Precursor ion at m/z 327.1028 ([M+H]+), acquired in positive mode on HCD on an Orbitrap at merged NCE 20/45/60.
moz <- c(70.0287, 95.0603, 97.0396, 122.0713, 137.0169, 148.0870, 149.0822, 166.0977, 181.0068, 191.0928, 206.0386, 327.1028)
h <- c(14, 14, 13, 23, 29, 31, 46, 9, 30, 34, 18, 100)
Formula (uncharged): C15H14N6OS. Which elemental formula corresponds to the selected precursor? C15H15N6OS+. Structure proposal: O=C(c1nc2cnccc2s1)N1CCN(c2cnccn2)CC1.
